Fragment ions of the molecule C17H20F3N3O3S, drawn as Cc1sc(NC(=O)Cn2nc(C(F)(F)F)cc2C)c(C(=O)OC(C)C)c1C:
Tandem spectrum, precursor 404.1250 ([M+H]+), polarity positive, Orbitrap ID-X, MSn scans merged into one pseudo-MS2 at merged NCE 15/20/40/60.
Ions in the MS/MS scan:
tall at m/z 166.0322 / 194.0270 / 344.0673.
medium at m/z 184.0429.
short at m/z 65.0385 / 111.0261 / 138.0372 / 362.0776.
